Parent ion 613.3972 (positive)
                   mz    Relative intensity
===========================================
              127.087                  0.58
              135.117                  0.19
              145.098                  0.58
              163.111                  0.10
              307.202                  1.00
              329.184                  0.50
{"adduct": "[2M+H]+", "formula": "C17H26N2O3", "smiles": "NC(=O)N1CCCC1COC(=O)C1C2CC3CC(C2)CC1C3", "instrument": "Bruker timsTOF Pro 2", "collision_energy": "40 eV", "ccs": "245.4"}
